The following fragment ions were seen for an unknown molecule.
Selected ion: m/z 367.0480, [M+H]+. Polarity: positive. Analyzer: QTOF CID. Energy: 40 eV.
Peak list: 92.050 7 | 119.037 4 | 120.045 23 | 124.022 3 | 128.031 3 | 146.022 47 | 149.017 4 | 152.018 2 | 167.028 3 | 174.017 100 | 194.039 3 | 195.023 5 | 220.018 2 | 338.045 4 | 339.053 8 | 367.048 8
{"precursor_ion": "C15H10F3N4O2S+", "neutral_losses": "CO (carbon monoxide) to 339.053", "formula": "C15H9F3N4O2S", "groups": "amide; pyridine; furan; trifluoromethyl", "smiles": "O=C(Nc1nnc(C=Cc2ccco2)s1)c1ccc(C(F)(F)F)nc1"}
